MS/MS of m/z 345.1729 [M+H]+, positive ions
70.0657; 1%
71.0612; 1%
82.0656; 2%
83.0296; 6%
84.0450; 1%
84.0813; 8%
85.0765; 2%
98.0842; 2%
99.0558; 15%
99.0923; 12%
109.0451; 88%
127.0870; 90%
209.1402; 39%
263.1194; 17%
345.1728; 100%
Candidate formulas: C18H21FN4O2 (+2.2 ppm), C16H26FN2O3P (-2.6 ppm), C9H25ClN8O4 (-9.0 ppm), C16H20F4N4 (+9.3 ppm); 54 CHNOPSFCl formulas within 10 ppm. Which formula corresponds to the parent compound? C18H21FN4O2. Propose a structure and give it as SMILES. O=C(Cc1cccc(F)c1)N1CCCN(c2nc(C3CC3)no2)CC1. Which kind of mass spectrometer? Bruker timsTOF Pro 2. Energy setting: stepped 20/40/60 eV. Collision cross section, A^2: 170.1.
